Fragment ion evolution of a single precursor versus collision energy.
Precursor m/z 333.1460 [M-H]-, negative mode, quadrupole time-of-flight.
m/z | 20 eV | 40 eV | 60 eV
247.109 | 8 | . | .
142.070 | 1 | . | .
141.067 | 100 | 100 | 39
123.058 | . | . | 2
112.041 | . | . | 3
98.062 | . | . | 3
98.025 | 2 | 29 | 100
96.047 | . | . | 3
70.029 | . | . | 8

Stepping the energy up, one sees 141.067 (C6H9N2O2-) lose its lead to 98.025 (C4H4NO2-).
Formula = C17H22N2O5
Smiles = CN1CC(C(=O)NCc2ccc(OCCCC(=O)O)cc2)CC1=O
